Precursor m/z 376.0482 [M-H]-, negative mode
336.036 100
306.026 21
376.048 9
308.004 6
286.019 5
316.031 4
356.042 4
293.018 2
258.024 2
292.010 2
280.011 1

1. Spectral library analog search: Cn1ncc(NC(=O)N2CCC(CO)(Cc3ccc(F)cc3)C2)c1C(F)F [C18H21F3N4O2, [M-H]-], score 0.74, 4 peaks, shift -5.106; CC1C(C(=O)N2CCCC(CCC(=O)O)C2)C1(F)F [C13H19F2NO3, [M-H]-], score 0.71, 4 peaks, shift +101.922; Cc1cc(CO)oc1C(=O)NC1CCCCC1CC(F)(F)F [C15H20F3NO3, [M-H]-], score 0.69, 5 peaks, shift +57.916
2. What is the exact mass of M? 377.0554
3. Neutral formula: C15H12ClF4N3O2
4. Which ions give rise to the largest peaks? 356.042 C15H10ClF3N3O2-; 336.036 C15H9ClF2N3O2-; 316.031 C15H8ClFN3O2-; 308.004 C13H5ClF2N3O2-
5. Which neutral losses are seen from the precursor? FH (hydrogen fluoride) to 356.042
6. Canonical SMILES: O=C(NC(c1ccc(F)c(Cl)c1)C(F)(F)F)c1cn2c(n1)COCC2
7. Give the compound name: N-[1-(3-chloro-4-fluorophenyl)-2,2,2-trifluoroethyl]-5H,6H,8H-imidazo[2,1-c][1,4]oxazine-2-carboxamide
8. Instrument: Bruker timsTOF Pro 2
9. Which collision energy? 20 eV
10. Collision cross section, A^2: 187.2
